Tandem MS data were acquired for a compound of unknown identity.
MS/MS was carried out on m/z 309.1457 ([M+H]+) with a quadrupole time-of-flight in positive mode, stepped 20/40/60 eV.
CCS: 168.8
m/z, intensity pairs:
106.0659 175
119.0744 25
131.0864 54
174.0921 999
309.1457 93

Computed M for [M+H]+: 309.1457 - 1.0073 = 308.1384
Of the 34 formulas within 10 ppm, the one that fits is C16H16N6O (-0.4 ppm, RDBE 12).
Assign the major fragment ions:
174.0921 C11H12NO+, loss of C5H5N5
131.0864 C10H11+, loss of C6H6N6O
106.0659 C7H8N+, loss of C9H9N5O
Fragments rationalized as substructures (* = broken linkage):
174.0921 *Cc1ccc(N2CCCC2=O)cc1
106.0659 *NCc1ccc(*)cc1
Correct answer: O=C1CCCN1c1ccc(CNc2ncnc3[nH]ncc23)cc1 with formula C16H16N6O
